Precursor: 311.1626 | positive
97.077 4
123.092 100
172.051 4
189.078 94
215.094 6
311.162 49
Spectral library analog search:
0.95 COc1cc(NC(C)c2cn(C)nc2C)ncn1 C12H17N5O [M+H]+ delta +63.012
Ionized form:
[M+H]+
Suggest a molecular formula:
C16H18N6O
Which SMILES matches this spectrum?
Cc1n[nH]c(C)c1C(C)NC(=O)c1ccc(-n2cccn2)nc1
Instrument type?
Bruker timsTOF Pro 2
CE:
20 eV
Collision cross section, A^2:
184.0
